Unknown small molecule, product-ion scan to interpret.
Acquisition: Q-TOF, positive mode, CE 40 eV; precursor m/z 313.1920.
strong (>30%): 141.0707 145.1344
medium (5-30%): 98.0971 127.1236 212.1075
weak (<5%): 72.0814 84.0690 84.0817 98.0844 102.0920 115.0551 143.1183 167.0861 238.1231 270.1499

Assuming [M+H]+, subtracting the adduct gives 313.1920 - 1.0073 = 312.1847 Da for the neutral.
26 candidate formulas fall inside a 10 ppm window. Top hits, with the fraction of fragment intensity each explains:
C10H26FN6O2P +2.7 ppm, 95%
C19H24N2O2 +3.0 ppm, 100%
C9H22F2N8O2 +4.3 ppm, 98%
C12H21FN8O +8.0 ppm, 47%
C24H24 -9.9 ppm, 56%
Tie-break: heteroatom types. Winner C19H24N2O2 (+3.0 ppm, RDBE 9); runner-up C9H22F2N8O2 needs more element kinds.
Explaining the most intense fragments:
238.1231 C16H16NO+, loss of C3H9NO
212.1075 C14H14NO+, loss of C5H11NO
145.1344 C7H17N2O+, loss of C12H8O
141.0707 C11H9+, loss of C8H16N2O2
127.1236 C7H15N2+, loss of C12H10O2
98.0971 C6H12N+, loss of C13H13NO2
84.0817 C5H10N+, loss of C14H15NO2
Pretty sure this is c1cccc2cc(CC(=O)N3CCN(CC(C)O)CC3)ccc12 - formula checks out as C19H24N2O2.
